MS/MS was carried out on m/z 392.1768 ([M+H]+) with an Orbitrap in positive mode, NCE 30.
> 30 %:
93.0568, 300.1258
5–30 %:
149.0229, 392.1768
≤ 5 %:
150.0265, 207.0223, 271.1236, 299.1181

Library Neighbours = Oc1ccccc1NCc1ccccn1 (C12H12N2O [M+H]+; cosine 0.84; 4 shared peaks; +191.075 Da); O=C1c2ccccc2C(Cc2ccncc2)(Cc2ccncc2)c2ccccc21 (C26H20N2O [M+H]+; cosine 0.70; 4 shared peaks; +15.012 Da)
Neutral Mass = 391.1685
Formula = C26H21N3O
Fragments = 300.1258 C20H16N2O+, 299.1181 C20H15N2O+, 271.1236 C19H15N2+, 93.0568 C6H7N+
Class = Organoheterocyclic compounds / Indoles and derivatives
Groups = lactam; benzene ring; pyridine
Name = Linopirdine
Smiles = O=C1N(c2ccccc2)c2ccccc2C1(Cc1ccncc1)Cc1ccncc1
